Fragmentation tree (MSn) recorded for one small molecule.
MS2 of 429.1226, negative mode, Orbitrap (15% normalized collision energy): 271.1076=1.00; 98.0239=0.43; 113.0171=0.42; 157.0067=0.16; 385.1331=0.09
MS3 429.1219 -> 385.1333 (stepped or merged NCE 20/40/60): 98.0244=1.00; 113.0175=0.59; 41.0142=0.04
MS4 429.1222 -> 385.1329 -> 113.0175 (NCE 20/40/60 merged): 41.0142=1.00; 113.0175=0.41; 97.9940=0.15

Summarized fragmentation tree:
C20H21N4O5S- -(CO2)-> C19H21N4O3S- -(C15H16N2O3)-> C4H5N2S-
adduct	[M-H]-
formula	C20H22N4O5S
smiles	COc1ccc2[nH]cc(CCNC(=O)c3sc(NC(=O)CCC(=O)O)nc3C)c2c1
name	EiM08-26631
